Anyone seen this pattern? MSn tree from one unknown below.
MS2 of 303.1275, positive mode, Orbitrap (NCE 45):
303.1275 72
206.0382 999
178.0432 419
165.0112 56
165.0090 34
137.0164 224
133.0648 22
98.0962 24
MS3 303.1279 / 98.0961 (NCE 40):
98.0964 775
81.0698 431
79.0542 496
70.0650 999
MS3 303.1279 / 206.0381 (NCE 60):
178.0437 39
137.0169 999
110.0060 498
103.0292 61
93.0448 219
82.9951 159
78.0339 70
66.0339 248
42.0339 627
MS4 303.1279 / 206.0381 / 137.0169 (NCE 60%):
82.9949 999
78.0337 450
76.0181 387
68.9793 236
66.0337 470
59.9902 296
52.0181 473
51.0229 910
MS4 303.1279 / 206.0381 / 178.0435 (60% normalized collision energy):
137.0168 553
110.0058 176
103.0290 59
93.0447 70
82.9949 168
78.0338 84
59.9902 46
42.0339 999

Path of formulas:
C15H19N4OS+, minus C9H7N3OS gives C6H12N+
C15H19N4OS+, minus C6H11N gives C9H8N3OS+, minus CO gives C8H8N3S+
- Note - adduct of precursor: [M+H]+
- Which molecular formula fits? C15H18N4OS
- Structure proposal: c12c(N)nc(C)nc1sc(C(=O)N1CCCC3CC31)c2C
